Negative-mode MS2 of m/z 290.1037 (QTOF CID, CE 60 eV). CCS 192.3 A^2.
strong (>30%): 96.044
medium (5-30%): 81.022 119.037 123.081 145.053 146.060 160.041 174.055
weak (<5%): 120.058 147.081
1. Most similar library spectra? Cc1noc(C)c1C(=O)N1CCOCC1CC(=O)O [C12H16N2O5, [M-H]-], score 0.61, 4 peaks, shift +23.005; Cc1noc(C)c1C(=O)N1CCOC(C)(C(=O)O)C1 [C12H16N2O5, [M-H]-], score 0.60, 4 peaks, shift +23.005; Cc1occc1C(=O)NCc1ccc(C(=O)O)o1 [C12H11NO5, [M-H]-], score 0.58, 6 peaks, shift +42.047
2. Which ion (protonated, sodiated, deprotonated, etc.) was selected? [M-H]-
3. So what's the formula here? C15H17NO5
4. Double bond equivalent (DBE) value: 8
5. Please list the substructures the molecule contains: carboxylic acid; amide; furan
6. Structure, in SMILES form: Cc1oc(C(C)C)cc1C(=O)NCc1ccc(C(=O)O)o1
7. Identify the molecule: 5-({[2-methyl-5-(propan-2-yl)furan-3-yl]formamido}methyl)furan-2-carboxylic acid
